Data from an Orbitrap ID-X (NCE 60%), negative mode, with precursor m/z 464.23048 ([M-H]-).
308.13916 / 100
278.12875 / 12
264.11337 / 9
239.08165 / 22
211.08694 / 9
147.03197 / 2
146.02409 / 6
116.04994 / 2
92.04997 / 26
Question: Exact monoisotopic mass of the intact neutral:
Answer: 465.2376
Question: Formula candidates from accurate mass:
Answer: C25H31N5O4 (+0.3 ppm), C17H32F5N5O4 (+0.7 ppm), C18H28F5N9 (-2.2 ppm), C18H33F6N5S (+3.6 ppm), C18H36FN7O2S2 (+4.6 ppm); 64 CHNOPSFCl formulas within 5 ppm
Question: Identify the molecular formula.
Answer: C25H31N5O4
Question: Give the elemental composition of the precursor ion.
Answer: C25H30N5O4-
Question: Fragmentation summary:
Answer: 308.13916 C18H18N3O2-, 239.08165 C14H11N2O2-, 92.04997 C6H6N-
Question: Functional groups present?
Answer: ketone; tertiary amine; urea; benzene ring; pyridine; morpholine
Question: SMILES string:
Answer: O=C(NCCN1CCOCC1)Nc1ccc(C(=O)C=Cc2cccc(N3CCOCC3)n2)cc1
